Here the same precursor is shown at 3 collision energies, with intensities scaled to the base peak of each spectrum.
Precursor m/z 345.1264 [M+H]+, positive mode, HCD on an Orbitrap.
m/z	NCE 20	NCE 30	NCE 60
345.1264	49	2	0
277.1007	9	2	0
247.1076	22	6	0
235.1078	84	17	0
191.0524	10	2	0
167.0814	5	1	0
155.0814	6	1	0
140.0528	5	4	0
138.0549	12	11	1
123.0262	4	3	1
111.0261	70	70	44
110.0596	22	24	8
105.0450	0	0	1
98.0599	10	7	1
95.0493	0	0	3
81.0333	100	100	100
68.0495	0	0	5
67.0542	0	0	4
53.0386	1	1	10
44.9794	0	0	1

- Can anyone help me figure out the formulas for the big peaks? 247.1076 C13H15N2O3+; 235.1078 C12H15N2O3+; 191.0524 C11H11OS+; 138.0549 C7H8NO2+; 111.0261 C6H7S+; 110.0596 C6H8NO+; 98.0599 C5H8NO+; 81.0333 C5H5O+
- Formula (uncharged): C18H20N2O3S
- Translate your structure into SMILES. Cc1noc(C)c1CC(=O)N(CCc1cccs1)Cc1ccoc1
